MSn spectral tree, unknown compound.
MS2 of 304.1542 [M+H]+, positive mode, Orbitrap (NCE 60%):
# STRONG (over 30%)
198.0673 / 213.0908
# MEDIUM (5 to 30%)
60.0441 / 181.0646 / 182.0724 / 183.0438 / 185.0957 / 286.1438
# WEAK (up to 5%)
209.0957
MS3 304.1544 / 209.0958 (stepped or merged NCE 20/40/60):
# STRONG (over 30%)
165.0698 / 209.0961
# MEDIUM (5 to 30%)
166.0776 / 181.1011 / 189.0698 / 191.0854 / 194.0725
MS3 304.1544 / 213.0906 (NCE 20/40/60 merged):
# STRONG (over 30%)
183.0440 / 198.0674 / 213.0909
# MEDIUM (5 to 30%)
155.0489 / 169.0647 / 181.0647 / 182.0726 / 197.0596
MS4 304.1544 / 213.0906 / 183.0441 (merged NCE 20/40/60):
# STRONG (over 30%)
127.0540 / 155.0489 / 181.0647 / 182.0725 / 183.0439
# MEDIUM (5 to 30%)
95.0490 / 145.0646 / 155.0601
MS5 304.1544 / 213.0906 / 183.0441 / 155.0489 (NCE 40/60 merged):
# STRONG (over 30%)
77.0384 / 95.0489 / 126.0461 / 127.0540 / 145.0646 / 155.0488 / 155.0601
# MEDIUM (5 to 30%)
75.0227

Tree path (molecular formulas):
C17H22NO4+, minus C2H9NO3 gives C15H13O+
C17H22NO4+, minus C3H9NO2 gives C14H13O2+, minus C2H6 gives C12H7O2+, minus CO gives C11H7O+
Best-fit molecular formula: C17H21NO4. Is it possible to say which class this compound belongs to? Alkaloids and derivatives > Amaryllidaceae alkaloids. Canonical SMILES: COc1ccc2c3c1OC1CC(O)C=CC31CC[N+](C)([O-])C2. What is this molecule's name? Galanthamine N-Oxide. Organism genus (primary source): Lycoris.
